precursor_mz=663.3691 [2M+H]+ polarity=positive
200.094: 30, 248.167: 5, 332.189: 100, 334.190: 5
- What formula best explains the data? C20H21N5
- Which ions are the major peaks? 332.189 C20H22N5+; 200.094 C10H10N5+
- Identify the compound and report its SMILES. CCCC(Nc1nn2c(C)nnc2c2ccccc12)c1ccccc1
- Instrument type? Bruker timsTOF Pro 2
- Energy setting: 20/40/60 eV combined
- Collision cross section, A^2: 278.5
